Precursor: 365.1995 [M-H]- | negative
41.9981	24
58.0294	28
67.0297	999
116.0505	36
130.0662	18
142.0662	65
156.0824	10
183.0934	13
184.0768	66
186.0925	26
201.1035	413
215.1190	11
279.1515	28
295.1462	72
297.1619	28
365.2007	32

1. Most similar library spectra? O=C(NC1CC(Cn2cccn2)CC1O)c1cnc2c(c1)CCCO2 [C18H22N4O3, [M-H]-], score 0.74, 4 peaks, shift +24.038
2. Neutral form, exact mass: 366.2056
3. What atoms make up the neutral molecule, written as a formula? C21H26N4O2
4. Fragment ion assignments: 201.1035 C12H13N2O-, 184.0768 C12H10NO-, 142.0662 C10H8N-, 116.0505 C8H6N-, 67.0297 C3H3N2-
5. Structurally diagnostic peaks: 41.9981 = cyanate
6. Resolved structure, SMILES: O=C(CCCc1c[nH]c2ccccc12)NC1CC(Cn2ccnc2)CC1O
7. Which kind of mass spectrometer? Orbitrap ID-X
8. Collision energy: 45% (normalized)
